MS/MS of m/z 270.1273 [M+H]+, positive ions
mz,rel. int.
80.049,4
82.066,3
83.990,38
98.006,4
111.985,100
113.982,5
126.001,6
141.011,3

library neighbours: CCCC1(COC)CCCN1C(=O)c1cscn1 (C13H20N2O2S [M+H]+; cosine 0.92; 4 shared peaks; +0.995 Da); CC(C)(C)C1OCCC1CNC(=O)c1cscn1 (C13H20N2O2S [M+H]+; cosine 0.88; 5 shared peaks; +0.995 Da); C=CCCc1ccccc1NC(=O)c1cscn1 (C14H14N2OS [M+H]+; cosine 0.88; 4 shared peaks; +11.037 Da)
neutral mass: 269.1198
candidate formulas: C12H19N3O2S (+0.8 ppm), C9H20FN3O3S (-3.4 ppm), C10H24NO3PS (-5.3 ppm), C11H24ClNO2S (-6.0 ppm), C12H16FN3O3 (+9.1 ppm); 20 CHNOPSFCl formulas within 10 ppm
formula: C12H19N3O2S
precursor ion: C12H20N3O2S+
fragments: 126.001 C5H4NOS+, 111.985 C4H2NOS+, 98.006 C4H4NS+, 83.990 C3H2NS+, 80.049 C5H6N+
smiles: C1CCC(OCC)CN1C(=O)c1csc(CN)n1
instrument: Bruker timsTOF Pro 2
collision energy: 60 eV
ccs: 158.1
